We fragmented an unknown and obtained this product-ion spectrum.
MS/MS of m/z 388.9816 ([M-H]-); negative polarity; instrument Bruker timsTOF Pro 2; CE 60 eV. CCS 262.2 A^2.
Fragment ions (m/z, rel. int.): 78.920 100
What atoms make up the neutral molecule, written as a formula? C13H15BrN2O5S. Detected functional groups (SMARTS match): carboxylic acid; amide; sulfonamide; benzene ring; aryl bromide. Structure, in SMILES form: CN(CC(=O)NC1CC1)S(=O)(=O)c1cc(Br)cc(C(=O)O)c1.
